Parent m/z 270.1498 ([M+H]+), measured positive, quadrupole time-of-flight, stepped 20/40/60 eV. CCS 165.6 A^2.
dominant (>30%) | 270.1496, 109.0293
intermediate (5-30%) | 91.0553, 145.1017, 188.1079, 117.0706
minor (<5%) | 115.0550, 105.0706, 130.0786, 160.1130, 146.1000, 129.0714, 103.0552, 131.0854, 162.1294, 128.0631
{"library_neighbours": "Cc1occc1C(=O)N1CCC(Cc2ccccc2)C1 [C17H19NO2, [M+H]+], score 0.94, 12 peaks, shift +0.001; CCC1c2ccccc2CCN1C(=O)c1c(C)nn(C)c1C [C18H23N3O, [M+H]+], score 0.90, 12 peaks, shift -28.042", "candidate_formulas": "C7H20FN7OS (-3.3 ppm), C17H19NO2 (+3.5 ppm), C11H21F2NO4 (-5.0 ppm), C9H24ClN5S (-5.8 ppm); 17 CHNOPSFCl formulas within 10 ppm", "formula": "C17H19NO2", "smiles": "Cc1occc1C(=O)N1CCC(c2ccccc2)CC1"}
